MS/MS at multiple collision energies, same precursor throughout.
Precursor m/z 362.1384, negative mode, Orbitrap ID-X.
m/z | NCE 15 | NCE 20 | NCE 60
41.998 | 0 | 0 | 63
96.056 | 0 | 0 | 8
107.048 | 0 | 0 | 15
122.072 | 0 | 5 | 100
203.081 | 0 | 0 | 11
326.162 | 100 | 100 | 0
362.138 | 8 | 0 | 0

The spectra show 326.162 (C17H20N5O2-) as the strongest signal at low energy, with 122.072 (C6H8N3-) taking its place at high energy.
{"adduct": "[M+Cl]-", "fragments": "326.162 C17H20N5O2-; 122.072 C6H8N3-; 107.048 C5H5N3-; 41.998 CNO-", "formula": "C17H21N5O2", "smiles": "CCc1nc(C(C)NC(=O)c2ccc3c(c2)CCN3C(C)=O)n[nH]1"}
